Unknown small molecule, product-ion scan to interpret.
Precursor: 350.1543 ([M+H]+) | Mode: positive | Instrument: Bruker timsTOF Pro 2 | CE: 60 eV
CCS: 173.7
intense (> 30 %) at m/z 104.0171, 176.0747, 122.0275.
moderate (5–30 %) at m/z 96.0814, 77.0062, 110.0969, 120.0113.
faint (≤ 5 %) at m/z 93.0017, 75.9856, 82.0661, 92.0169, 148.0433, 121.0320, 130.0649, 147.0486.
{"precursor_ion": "C17H24N3O3S+", "fragments": "176.0747 C7H14NO2S+; 122.0275 C3H8NO2S+; 104.0171 C3H6NOS+; 96.0814 C6H10N+; 77.0062 C2H5OS+", "formula": "C17H23N3O3S", "smiles": "CC1CCS(=O)(=O)CCN1Cc1nc(CCc2ccccc2)no1"}
